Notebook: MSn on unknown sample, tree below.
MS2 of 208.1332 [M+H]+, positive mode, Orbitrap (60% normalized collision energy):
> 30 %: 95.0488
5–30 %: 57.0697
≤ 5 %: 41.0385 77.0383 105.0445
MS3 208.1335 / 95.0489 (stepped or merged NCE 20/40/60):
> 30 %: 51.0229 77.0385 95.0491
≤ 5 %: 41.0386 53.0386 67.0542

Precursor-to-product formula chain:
C12H18NO2+, minus C6H11NO gives C6H7O+
Formula: C12H17NO2
Class: Phenyl methylcarbamates
Smiles: CCC(C)c1ccccc1OC(=O)NC
Name: Fenobucarb
